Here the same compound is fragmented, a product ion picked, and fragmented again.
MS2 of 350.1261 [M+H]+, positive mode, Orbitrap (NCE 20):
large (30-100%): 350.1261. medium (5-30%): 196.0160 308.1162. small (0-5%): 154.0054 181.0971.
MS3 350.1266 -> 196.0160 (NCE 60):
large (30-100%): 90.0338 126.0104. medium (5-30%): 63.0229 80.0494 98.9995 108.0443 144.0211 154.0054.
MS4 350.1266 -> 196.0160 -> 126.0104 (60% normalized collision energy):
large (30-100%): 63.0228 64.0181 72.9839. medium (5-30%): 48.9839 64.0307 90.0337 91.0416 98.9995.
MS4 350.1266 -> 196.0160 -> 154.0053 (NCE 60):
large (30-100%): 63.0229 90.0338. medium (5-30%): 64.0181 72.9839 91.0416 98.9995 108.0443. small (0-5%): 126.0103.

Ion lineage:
C17H21ClN3O3+ -(C8H14N2O)-> C9H7ClNO2+ -(C3H2O2)-> C6H5ClN+
C17H21ClN3O3+ -(C8H14N2O)-> C9H7ClNO2+ -(C2H2O)-> C7H5ClNO+
Formula	C17H20ClN3O3
Smiles	CC(=O)Nc1ccc(C(=O)N2CCC3(CC2)CNC(=O)C3)cc1Cl
